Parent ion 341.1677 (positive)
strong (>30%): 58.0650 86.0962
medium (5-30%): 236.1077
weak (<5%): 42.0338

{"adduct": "[M+H]+", "neutral_mass": "340.1609", "formula": "C20H24N2OS", "smiles": "CCC(=O)c1ccc2c(c1)N(CCCN(C)C)c1ccccc1S2", "name": "Propionylpromazine", "instrument": "Orbitrap ID-X", "collision_energy": "NCE 60%"}
